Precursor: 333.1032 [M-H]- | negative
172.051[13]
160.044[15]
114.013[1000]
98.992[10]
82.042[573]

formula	C15H18N4O3S
fragments	114.013 C3H4N3S-; 82.042 C3H4N3-
rdbe	9
smiles	CC(Sc1nncn1C)C(=O)Nc1ccc2c(c1)OCCCO2
instrument	Bruker timsTOF Pro 2
collision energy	60 eV
ccs	194.4
